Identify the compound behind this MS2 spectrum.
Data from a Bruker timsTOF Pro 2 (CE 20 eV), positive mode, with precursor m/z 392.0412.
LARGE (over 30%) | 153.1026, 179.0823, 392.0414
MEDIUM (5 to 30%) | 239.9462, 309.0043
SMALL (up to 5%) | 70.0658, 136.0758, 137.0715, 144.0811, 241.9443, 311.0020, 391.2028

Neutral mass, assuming [M+H]+: 392.0412 - 1.0073 = 391.0339 Da.
The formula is C17H15BrFN3O2 (+1.9 ppm, RDBE 11).
Fragment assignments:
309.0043 C13H11BrFN2O+, loss of C4H5NO
239.9462 C9H4BrFNO+, loss of C8H12N2O
179.0823 C9H11N2O2+, loss of C8H5BrFN
153.1026 C8H13N2O+, loss of C9H3BrFNO
Fragment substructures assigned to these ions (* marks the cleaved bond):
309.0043 *C1CCCN1C(=O)c1cc2c(F)cc(Br)cc2[nH]1
239.9462 *C(=O)c1cc2c(F)cc(Br)cc2[nH]1
179.0823 *C(=O)N1CCCC1c1cc(C)on1
153.1026 *N1CCCC1c1cc(C)on1
Taken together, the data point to Cc1cc(C2CCCN2C(=O)c2cc3c(F)cc(Br)cc3[nH]2)no1 (C17H15BrFN3O2).
